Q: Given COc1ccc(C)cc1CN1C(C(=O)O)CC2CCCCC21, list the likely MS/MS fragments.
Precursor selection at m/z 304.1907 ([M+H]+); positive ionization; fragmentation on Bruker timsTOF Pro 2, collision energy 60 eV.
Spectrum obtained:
# Product m/z	relative abundance	ion
77.0396	53	C6H5+
79.0552	49	C6H7+
91.0549	3	C7H7+
103.0548	37	C8H7+
105.0704	100	C8H9+
107.0860	2	C8H11+
135.0808	4	C9H11O+
Collision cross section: 167.8
